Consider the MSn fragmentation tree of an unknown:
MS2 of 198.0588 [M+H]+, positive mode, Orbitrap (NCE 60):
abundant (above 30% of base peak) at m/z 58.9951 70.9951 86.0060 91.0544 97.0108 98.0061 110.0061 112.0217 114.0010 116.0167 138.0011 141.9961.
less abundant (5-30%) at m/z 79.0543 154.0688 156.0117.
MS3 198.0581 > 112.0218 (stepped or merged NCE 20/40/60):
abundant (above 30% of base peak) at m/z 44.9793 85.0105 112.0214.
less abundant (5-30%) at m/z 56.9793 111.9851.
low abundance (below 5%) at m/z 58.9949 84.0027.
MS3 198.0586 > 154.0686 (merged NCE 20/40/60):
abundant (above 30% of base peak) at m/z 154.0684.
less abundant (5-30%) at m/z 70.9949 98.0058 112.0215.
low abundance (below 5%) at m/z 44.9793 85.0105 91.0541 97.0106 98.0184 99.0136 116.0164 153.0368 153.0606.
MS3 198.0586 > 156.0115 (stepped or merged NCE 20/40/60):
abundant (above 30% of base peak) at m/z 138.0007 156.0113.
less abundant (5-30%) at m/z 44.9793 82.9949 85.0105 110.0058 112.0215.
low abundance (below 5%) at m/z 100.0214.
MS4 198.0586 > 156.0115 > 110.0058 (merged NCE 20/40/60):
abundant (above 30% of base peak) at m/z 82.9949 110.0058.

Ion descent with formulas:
C9H12NO2S+ -(C4H6O2)-> C5H6NS+
C9H12NO2S+ -(CO2)-> C8H12NS+
C9H12NO2S+ -(C3H6)-> C6H6NO2S+ -(CH2O2)-> C5H4NS+
- Elemental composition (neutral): C9H11NO2S
- Translate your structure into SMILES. O=C(O)c1scnc1C1CCCC1
- Chemical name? 4-cyclopentyl-1,3-thiazole-5-carboxylic acid
